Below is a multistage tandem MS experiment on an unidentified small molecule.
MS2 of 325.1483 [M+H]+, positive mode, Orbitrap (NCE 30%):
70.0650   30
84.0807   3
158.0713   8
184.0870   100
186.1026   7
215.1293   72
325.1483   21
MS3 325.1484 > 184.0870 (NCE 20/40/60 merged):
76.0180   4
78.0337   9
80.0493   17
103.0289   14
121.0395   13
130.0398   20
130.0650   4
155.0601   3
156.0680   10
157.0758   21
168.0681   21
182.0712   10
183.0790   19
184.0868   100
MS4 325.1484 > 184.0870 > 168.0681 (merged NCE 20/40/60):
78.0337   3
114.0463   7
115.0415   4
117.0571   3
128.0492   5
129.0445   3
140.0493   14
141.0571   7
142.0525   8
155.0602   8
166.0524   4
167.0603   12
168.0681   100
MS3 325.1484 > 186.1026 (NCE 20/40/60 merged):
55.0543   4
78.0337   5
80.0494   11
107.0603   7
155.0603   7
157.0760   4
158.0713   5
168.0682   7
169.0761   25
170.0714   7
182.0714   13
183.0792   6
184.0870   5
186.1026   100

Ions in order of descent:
C18H21N4S+ -(C7H11NS)-> C11H10N3+ -(H2N)-> C11H8N2+
C18H21N4S+ -(C7H9NS)-> C11H12N3+
Formula: C18H20N4S
Smiles: N#Cc1ncccc1N1CCC(N2CCc3sccc3C2)CC1
